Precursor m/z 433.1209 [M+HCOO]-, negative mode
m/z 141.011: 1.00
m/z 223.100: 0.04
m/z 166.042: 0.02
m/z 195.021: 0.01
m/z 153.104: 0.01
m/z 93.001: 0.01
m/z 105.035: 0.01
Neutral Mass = 388.1224
Formula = C17H25ClN2O4S
Fragments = 223.100 C12H16ClN2-, 141.011 C7H6ClO-
Rdbe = 6
Smiles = CCS(=O)(=O)N1CCC(NC(=O)C(C)Oc2ccc(Cl)cc2C)CC1
Instrument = Bruker timsTOF Pro 2
Collision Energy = 60 eV
Ccs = 197.9
